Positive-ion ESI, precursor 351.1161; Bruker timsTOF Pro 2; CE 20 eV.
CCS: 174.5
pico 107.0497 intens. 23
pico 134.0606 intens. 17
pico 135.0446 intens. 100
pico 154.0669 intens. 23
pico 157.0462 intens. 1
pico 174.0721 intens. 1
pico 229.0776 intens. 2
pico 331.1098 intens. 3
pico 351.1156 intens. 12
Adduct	[M+H]+
Candidate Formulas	C17H16F2N2O4 (+2.9 ppm), C13H22ClF3O5 (-5.6 ppm), C10H25ClFN4O2PS (-5.8 ppm), C17H20Cl2N4 (+6.6 ppm); 105 CHNOPSFCl formulas within 10 ppm
Formula	C17H16F2N2O4
Fragments	331.1098 C17H16FN2O4+, 135.0446 C8H7O2+, 107.0497 C7H7O+
Neutral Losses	FH (hydrogen fluoride) to 331.1098
Diagnostic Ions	135.0446 = methylenedioxybenzyl or methoxybenzoyl, 107.0497 = hydroxybenzyl
Smiles	O=C(NCc1ccc2c(c1)OCO2)NCc1ccccc1OC(F)F
Name	3-[(1,3-dioxaindan-5-yl)methyl]-1-{[2-(difluoromethoxy)phenyl]methyl}urea
